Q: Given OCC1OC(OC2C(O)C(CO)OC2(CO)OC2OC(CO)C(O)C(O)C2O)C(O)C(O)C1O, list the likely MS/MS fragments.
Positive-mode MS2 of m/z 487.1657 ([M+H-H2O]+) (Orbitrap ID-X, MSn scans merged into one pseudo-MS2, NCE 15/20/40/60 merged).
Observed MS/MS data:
• (53.0386; 329)
• (55.0178; 194)
• (69.0334; 572)
• (85.0283; 844)
• (97.0283; 402)
• (109.0283; 492)
• (127.0389; 993)
• (145.0495; 999)
